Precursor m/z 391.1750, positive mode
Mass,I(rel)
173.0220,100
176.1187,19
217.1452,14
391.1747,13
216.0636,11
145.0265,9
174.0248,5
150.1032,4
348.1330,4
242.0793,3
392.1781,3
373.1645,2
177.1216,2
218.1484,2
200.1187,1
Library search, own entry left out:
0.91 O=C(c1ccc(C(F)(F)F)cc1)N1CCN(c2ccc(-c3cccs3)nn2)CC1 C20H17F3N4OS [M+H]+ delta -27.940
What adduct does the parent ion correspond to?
[M+H]+
Q: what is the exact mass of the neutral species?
390.1667
Neutral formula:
C20H21F3N4O
Can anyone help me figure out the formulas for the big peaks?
348.1330 C18H17F3N3O+; 217.1452 C12H17N4+; 216.0636 C10H9F3NO+; 176.1187 C10H14N3+; 173.0220 C8H4F3O+; 145.0265 C7H4F3+
What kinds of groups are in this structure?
amide, benzene ring, piperazine, pyrimidine, trifluoromethyl
Translate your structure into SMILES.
O=C(c1ccc(C(F)(F)F)cc1)N1CCN(c2ncc3c(n2)CCCC3)CC1
Which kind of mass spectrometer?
Bruker timsTOF Pro 2
Collision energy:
40 eV
CCS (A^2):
192.6
